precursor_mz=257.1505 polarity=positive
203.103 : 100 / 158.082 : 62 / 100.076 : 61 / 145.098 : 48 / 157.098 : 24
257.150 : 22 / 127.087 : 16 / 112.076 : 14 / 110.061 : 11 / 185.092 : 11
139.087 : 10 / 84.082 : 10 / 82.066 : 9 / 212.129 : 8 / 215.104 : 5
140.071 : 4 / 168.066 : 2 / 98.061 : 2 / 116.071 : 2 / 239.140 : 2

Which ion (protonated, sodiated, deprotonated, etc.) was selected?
[M+H]+
Monoisotopic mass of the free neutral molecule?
256.1423
Candidate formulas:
C13H16N6 (-1.6 ppm), C15H19F3 (-2.6 ppm), C12H20N2O4 (+3.6 ppm), C12H21ClN4 (-8.8 ppm); 10 CHNOPSFCl formulas within 10 ppm
Proposed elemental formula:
C12H20N2O4
Structural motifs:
amide, alcohol, piperidine
Output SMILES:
C1(COCC(=O)N2CCCC(O)(C(N)=O)C2)CC1
MS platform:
Bruker timsTOF Pro 2
CE:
stepped 20/40/60 eV
